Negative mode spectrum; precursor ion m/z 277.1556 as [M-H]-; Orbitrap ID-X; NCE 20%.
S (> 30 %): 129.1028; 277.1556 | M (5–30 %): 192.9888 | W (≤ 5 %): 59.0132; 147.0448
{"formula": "C15H22N2O3", "groups": "carboxylic acid; amide; primary amine; benzene ring", "smiles": "CCC(N)(CC)C(=O)NC(CC(=O)O)c1ccccc1"}
